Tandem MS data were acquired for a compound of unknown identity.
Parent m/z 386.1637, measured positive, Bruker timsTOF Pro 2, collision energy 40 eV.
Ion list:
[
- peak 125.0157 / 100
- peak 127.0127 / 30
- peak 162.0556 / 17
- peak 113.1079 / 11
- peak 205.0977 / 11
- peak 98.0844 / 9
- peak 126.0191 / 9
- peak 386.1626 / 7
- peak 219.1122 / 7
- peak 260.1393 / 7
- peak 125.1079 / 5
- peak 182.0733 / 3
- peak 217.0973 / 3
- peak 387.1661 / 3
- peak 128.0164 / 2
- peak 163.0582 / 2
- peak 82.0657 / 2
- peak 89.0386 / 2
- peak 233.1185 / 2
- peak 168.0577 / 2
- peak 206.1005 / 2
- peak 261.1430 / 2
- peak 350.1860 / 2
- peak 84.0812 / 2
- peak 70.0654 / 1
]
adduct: [M+H]+
fragments: 205.0977 C11H13N2O2+, 162.0556 C9H8NO2+, 125.0157 C7H6Cl+, 113.1079 C6H13N2+, 98.0844 C5H10N2+
formula: C21H24ClN3O2
rdbe: 11
groups: tertiary amine, benzene ring, aryl chloride
smiles: c1(CN2CCCN(CCn3c(=O)oc4ccccc43)CC2)ccc(Cl)cc1
